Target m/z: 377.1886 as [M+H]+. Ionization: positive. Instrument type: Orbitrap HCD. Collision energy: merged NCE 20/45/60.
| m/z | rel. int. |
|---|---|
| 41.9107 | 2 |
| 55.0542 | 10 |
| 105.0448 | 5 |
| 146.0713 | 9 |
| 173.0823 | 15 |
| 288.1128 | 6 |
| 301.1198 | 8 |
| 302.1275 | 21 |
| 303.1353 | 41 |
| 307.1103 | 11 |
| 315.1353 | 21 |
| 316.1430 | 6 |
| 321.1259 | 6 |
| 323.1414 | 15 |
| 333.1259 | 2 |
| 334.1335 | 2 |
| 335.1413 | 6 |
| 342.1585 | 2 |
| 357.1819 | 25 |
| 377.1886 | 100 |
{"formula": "C21H21FN6", "smiles": "Cc1c(F)c(Nc2ccc(-c3cn(C)cn3)cn2)cc2c1ncn2CC1CC1"}
